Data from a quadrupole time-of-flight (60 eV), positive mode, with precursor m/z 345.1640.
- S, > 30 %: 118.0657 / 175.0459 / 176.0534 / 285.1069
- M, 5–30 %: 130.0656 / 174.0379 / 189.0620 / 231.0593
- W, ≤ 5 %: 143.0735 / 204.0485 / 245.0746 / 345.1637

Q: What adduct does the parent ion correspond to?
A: [M+H]+
Q: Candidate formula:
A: C19H24N2O2S
Q: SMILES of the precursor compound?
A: CCCC1(CO)CCN(C(=O)c2ccc(-c3ccncc3C)s2)C1
Q: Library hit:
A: {1-[5-(3-methylpyridin-4-yl)thiophene-2-carbonyl]-3-propylpyrrolidin-3-yl}methanol
